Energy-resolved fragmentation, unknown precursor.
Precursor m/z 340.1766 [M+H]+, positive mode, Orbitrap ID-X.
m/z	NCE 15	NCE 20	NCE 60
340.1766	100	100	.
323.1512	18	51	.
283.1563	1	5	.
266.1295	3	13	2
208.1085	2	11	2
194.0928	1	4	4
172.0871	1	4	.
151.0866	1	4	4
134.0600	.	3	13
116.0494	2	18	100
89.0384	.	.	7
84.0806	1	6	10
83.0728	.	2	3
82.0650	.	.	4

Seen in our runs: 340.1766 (C18H22N5O2+) tops the low-energy scan, 116.0494 (C8H6N+) tops the high-energy scan.
{"fragments": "323.1512 C18H19N4O2+, 266.1295 C16H16N3O+, 208.1085 C10H14N3O2+, 116.0494 C8H6N+, 84.0806 C5H10N+", "formula": "C18H21N5O2", "class": "Benzonitriles", "name": "Alogliptin", "smiles": "Cn1c(=O)cc(N2CCCC(N)C2)n(Cc2ccccc2C#N)c1=O"}
